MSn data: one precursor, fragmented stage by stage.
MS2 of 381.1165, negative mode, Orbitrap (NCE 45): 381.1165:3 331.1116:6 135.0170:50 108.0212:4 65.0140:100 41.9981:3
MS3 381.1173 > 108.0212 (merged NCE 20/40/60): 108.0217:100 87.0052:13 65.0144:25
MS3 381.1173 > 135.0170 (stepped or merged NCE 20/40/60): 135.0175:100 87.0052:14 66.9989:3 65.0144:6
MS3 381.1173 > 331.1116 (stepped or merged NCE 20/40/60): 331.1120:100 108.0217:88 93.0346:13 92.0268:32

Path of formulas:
C17H16F3N4O3- -(C13H14N2O3)-> C4H2F3N2-
C17H16F3N4O3- -(FHNO)-> C17H15F2N3O2-
{"adduct": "[M-H]-", "formula": "C17H17F3N4O3", "smiles": "C(F)(F)(F)c1cc(C(=O)Nc2cccc(C(=O)N3CCOCC3)c2C)n[nH]1"}
